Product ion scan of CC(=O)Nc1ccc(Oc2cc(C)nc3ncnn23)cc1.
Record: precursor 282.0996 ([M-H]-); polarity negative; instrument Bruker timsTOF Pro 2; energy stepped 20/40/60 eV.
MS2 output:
  103.042		2 [C7H5N-]
  106.028		2 [C6H4NO-]
  133.052		42 [C6H5N4-]
  149.047		81 [C6H5N4O-]
  159.068		3
  174.065		3
  223.067		2
  238.072		2 [C12H8N5O-]
  239.080		5
  282.100		100 [C14H12N5O2-]
Ion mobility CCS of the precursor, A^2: 185.4
